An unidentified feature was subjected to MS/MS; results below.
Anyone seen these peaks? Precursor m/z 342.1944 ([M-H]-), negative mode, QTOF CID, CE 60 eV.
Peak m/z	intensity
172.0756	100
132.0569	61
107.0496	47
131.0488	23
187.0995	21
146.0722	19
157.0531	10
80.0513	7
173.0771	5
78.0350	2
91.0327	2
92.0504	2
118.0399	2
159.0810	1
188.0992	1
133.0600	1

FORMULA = C18H25N5O2
GROUPS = urea, pyridine, pyrazole
SMILES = n1c(C)cc(C)n1-c1ccc(NC(=O)NCCC2CCCCO2)cn1
